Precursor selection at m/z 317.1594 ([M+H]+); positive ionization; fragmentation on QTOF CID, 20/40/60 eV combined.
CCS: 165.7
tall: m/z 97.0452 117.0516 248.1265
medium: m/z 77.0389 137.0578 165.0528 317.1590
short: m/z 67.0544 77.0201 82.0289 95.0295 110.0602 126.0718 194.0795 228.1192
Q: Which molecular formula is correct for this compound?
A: C14H19F3N4O
Q: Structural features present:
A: amide, piperidine, trifluoromethyl
Q: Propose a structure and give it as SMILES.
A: O=C(N1CCCC(n2ccnn2)C1)C1(C(F)(F)F)CCCC1
